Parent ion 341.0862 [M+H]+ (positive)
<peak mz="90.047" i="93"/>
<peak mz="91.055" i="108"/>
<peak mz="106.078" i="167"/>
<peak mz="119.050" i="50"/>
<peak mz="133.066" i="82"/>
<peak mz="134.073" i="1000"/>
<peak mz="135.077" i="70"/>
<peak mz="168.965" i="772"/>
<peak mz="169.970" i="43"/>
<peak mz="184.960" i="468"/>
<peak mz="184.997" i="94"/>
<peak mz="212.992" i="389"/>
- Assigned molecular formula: C15H21BrN2O2
- The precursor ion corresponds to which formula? C15H22BrN2O2+
- Which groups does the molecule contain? amide; primary amine; benzene ring; aryl bromide
- Compound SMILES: CCOc1ccc(Br)cc1CN(C(=O)C(C)N)C1CC1
- Instrument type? Bruker timsTOF Pro 2
- Collision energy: 40 eV
- CCS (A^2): 171.4
